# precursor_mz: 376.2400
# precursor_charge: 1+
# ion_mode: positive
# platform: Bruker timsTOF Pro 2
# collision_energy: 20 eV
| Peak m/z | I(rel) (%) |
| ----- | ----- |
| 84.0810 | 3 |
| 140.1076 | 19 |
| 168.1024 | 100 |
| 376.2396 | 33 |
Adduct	[M+H]+
Formula	C21H30FN3O2
Fragments	168.1024 C9H14NO2+; 140.1076 C8H14NO+
Diagnostic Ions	84.0810 = tetrahydropyridinium (piperidine type)
Smiles	CCC(=O)N1CCCCC1C(=O)N1CCCN(Cc2ccc(F)cc2)CC1
